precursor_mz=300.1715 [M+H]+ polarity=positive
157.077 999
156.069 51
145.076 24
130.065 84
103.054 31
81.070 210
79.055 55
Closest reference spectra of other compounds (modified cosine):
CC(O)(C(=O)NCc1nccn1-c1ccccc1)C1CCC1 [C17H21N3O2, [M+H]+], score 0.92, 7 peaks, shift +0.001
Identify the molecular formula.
C17H21N3O2
Which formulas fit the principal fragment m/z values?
157.077 C10H9N2+; 156.069 C10H8N2+; 81.070 C6H9+; 79.055 C6H7+
Equivalents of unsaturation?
9
Write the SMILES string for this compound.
O=C(NCc1nccn1-c1ccccc1)C1CCC(O)CC1
Identity:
4-hydroxy-N-[(1-phenyl-1H-imidazol-2-yl)methyl]cyclohexane-1-carboxamide
Instrument:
Bruker timsTOF Pro 2
Which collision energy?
40 eV
Collision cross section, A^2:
177.1
